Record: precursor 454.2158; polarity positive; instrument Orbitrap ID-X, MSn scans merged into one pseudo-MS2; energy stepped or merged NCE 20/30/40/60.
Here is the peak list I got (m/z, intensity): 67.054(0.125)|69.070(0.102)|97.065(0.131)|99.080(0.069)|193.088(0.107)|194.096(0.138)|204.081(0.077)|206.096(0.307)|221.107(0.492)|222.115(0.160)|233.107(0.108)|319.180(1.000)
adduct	[M+H]+
formula	C25H31N3O3S
smiles	O=S1(=O)CCN(Cc2cc(NCC3CCOCC3)c3[nH]c(-c4ccccc4)cc3c2)CC1
